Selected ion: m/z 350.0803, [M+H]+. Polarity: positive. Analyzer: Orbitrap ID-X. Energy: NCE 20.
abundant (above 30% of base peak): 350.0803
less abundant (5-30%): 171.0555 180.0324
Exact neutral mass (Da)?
349.0730
Assigned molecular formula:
C18H12ClN5O
Formula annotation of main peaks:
180.0324 C8H7ClN3+; 171.0555 C10H7N2O+
What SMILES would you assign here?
O=C(Nc1cccc2ncccc12)c1ncn(-c2ccc(Cl)cc2)n1
